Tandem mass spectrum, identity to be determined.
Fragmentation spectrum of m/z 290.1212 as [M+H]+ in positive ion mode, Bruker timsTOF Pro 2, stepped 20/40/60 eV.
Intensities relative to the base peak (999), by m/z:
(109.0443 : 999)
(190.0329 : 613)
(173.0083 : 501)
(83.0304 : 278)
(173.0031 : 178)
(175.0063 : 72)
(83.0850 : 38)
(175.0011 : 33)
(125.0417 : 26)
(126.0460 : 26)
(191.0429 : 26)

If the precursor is [M+H]+, then M = 290.1212 - 1.0073 = 289.1139 Da.
27 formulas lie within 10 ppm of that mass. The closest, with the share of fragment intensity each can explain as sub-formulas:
C14H13F2N5 +0.1 ppm, 89%
C13H20FNO3S -3.0 ppm, 89%
C11H14F3N5O -3.9 ppm, 89%
Same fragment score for C13H20FNO3S and C14H13F2N5; reported formula C13H20FNO3S (error -3.0 ppm, RDBE 4).
Fragments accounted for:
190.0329 C7H9FNO2S+, loss of C6H12O
173.0083 C7H6FO2S+, loss of C6H15NO
109.0443 C7H6F+, loss of C6H15NO3S; fluorobenzyl
83.0850 C6H11+, loss of C7H10FNO3S
Pieces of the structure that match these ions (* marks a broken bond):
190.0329 *NS(=O)(=O)c1cccc(C)c1F
173.0083 *S(=O)(=O)c1cccc(C)c1F
109.0443 *c1cccc(C)c1F
83.0850 *CC(*)C(C)(C)C
Hence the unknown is Cc1cccc(S(=O)(=O)NC(CO)C(C)(C)C)c1F, corresponding to C13H20FNO3S.
